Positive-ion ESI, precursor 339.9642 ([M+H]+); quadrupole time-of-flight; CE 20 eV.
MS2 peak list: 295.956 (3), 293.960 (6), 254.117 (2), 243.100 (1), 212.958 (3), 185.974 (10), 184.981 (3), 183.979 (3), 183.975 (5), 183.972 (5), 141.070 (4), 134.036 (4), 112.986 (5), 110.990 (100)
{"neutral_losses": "CH2O2 (formic acid (or H2O + CO)) to 293.960", "formula": "C13H10BrNO3S", "smiles": "O=C(NC(C(=O)O)c1ccc(Br)cc1)c1ccsc1", "name": "2-(4-bromophenyl)-2-[(thiophen-3-yl)formamido]acetic acid"}
